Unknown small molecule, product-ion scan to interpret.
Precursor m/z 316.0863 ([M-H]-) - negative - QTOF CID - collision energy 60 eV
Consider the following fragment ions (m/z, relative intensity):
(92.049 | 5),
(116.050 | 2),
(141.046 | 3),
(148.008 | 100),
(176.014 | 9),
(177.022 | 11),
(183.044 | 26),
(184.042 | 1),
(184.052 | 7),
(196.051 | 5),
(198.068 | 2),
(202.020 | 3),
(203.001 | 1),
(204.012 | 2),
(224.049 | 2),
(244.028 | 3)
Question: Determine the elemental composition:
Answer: C16H16ClN3O2
Question: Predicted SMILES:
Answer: O=C(c1c[nH]nc1-c1cccc(Cl)c1)N1CC(O)C2(CC2)C1
